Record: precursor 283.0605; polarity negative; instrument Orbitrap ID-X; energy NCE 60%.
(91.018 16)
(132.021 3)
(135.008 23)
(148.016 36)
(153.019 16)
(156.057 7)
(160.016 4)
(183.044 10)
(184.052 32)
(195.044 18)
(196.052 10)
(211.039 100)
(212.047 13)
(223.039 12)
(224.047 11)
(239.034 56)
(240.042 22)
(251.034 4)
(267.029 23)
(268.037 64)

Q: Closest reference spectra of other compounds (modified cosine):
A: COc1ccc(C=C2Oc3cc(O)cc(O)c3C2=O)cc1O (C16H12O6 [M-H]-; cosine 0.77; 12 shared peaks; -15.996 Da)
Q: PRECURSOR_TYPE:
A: [M-H]-
Q: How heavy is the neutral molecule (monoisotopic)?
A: 284.0685
Q: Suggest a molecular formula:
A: C16H12O5
Q: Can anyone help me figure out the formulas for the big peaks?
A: 268.037 C15H8O5-; 267.029 C15H7O5-; 239.034 C14H7O4-
Q: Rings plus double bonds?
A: 11
Q: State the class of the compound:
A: Phenylpropanoids and polyketides / Isoflavonoids
Q: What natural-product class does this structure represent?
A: Shikimates and Phenylpropanoids; Isoflavonoids
Q: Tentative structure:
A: COc1cc(-c2coc3cc(O)ccc3c2=O)ccc1O
Q: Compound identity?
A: 3'-Methoxydaidzein
Q: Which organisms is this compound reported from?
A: Dalbergia odorifera, Tephrosia purpurea, Tephrosia pumila, Tephrosia cinerea and 3 more
